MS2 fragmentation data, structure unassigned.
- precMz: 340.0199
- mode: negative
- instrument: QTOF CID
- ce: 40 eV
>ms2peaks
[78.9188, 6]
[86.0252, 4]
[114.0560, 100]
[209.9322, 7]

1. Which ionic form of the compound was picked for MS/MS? [M-H]-
2. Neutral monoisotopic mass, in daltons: 341.0263
3. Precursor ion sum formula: C14H15BrNO4-
4. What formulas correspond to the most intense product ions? 209.9322 C8H3BrO2-; 114.0560 C5H8NO2-; 78.9188 Br-
5. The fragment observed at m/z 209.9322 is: C8H3BrO2-
6. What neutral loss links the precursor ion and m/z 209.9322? C6H12NO2
7. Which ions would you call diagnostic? 78.9188 = bromide
8. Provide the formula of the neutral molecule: C14H16BrNO4
9. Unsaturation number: 7
10. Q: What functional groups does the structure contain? carboxylic acid; amide; methoxy; benzene ring; aryl bromide
11. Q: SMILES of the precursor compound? C(C(=O)O)N(C(=O)Cc1cc(Br)ccc1OC)C1CC1
